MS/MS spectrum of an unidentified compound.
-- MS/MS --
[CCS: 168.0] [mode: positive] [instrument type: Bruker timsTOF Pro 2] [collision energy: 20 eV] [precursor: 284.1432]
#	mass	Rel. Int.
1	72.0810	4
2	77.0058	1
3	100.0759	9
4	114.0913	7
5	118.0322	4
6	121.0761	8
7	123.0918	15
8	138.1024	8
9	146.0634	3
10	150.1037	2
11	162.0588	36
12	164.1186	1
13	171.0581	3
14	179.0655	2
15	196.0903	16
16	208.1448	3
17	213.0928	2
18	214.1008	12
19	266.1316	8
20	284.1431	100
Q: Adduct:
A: [M+H]+
Q: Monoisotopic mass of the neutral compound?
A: 283.1354
Q: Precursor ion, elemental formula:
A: C13H22N3O2S+
Q: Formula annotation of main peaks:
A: 266.1316 C13H20N3OS+, 214.1008 C9H16N3OS+, 196.0903 C9H14N3S+, 162.0588 C6H12NO2S+, 138.1024 C7H12N3+, 123.0918 C7H11N2+, 121.0761 C7H9N2+, 100.0759 C5H10NO+
Q: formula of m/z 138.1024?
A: C7H12N3+
Q: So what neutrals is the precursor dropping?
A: H2O (water) to 266.1316
Q: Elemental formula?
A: C13H21N3O2S
Q: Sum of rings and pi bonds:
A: 5
Q: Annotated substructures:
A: amide, pyrazole
Q: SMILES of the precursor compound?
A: CCn1cc(C2CS(=O)CCN2C(=O)C(C)C)cn1
Q: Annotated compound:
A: 3-(1-ethyl-1H-pyrazol-4-yl)-4-(2-methylpropanoyl)-1lambda4-thiomorpholin-1-one
